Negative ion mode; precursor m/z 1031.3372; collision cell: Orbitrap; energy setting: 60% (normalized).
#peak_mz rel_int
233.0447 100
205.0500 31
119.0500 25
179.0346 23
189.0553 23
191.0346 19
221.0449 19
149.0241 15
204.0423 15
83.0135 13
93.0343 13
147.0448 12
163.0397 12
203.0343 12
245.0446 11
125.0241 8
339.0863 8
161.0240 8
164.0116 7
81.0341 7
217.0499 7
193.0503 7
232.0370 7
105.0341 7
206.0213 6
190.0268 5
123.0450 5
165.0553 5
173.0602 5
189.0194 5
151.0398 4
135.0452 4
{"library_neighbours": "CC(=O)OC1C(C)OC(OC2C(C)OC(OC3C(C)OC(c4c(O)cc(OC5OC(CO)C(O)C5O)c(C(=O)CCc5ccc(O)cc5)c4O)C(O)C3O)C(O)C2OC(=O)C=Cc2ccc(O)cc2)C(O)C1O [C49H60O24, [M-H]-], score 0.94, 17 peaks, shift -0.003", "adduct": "[M-H]-", "neutral_mass": "1032.3475", "formula": "C49H60O24", "fragments": "205.0500 C11H9O4-, 204.0423 C11H8O4-, 189.0553 C11H9O3-, 179.0346 C9H7O4-, 147.0448 C9H7O2-, 119.0500 C8H7O-, 93.0343 C6H5O-, 83.0135 C4H3O2-", "class": "Flavonoid glycosides", "groups": "ester, ketone, phenol, alcohol, glycoside, benzene ring", "smiles": "CC(=O)OC1C(OC2C(C)OC(Oc3cc(O)c(C4OCC(O)C(O)C4OC4OC(C)C(O)C(O)C4O)c(O)c3C(=O)CCc3ccc(O)cc3)C(OC(=O)C=Cc3ccc(O)cc3)C2O)OC(C)C(O)C1O"}
